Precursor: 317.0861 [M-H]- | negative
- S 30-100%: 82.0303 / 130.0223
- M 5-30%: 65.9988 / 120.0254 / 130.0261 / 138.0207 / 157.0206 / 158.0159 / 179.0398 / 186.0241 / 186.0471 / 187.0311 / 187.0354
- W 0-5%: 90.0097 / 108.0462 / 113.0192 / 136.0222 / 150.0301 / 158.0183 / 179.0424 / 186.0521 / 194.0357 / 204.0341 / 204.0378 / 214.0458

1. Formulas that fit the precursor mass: C15H12F2N4O2 (+1.7 ppm), C18H11FN4O (+5.3 ppm), C11H21Cl2FN2O3 (+6.4 ppm), C11H18ClF3N2O3 (-7.6 ppm), C17H15FO5 (+9.5 ppm); 69 CHNOPSFCl formulas within 10 ppm
2. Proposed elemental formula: C15H12F2N4O2
3. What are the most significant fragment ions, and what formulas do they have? 186.0471 C10H5FN3-, 157.0206 C9H2FN2-, 138.0207 C9H2N2-, 82.0303 C4H4NO-, 65.9988 C3NO-
4. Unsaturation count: 11
5. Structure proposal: n1oc(C)cc1CNC(=O)c1c[nH]nc1-c1c(F)cccc1F
6. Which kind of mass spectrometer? Bruker timsTOF Pro 2
7. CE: 60 eV
8. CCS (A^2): 172.6
